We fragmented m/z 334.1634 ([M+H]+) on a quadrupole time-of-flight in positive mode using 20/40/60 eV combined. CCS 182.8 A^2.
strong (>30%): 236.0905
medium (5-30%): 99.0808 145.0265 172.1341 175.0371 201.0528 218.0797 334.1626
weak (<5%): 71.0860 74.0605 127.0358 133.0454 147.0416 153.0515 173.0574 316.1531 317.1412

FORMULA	C16H22F3NO3
NAME	N-{2-hydroxy-3-[4-(trifluoromethyl)phenoxy]propyl}-3,3-dimethylbutanamide
SMILES	CC(C)(C)CC(=O)NCC(O)COc1ccc(C(F)(F)F)cc1
